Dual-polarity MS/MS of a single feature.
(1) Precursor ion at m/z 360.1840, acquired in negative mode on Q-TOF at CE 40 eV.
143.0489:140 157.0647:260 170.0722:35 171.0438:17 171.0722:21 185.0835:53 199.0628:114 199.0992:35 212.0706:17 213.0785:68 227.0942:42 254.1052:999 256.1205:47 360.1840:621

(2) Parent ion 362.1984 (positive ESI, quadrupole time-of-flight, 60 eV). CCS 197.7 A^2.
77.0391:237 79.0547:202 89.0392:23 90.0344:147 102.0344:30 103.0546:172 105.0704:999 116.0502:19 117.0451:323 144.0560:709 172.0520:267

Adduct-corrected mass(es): 361.1913 from 360.1840 as [M-H]-, 361.1911 from 362.1984 as [M+H]+.
Which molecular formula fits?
C21H23N5O
Q: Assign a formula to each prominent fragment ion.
from the [M-H]- precursor, 254.1052 C13H12N5O-, 213.0785 C11H9N4O-, 199.0628 C10H7N4O-, 157.0647 C11H9O-, 143.0489 C10H7O-
Write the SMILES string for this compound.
Cc1ccccc1CN1CCN(C(=O)c2ccc(-c3ncn[nH]3)cc2)CC1
